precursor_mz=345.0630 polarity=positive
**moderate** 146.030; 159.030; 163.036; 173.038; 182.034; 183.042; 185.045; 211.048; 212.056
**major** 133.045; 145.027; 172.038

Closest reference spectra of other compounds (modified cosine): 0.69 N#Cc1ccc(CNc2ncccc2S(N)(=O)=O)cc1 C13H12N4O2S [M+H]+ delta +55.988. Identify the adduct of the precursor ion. [M+H]+. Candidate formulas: C13H11F3N4O2S (+0.7 ppm), C10H15ClF6N2S (+2.5 ppm), C8H14F2N6O3S2 (+5.9 ppm), C17H12O8 (+7.3 ppm); 121 CHNOPSFCl formulas within 10 ppm. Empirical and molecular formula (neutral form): C13H11F3N4O2S. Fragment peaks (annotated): 211.048 C10H6F3N2+; 145.027 C7H4F3+. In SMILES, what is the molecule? CN(CC#N)S(=O)(=O)c1cnn(-c2cccc(C(F)(F)F)c2)c1. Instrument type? Bruker timsTOF Pro 2. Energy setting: 60 eV. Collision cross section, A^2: 173.7.
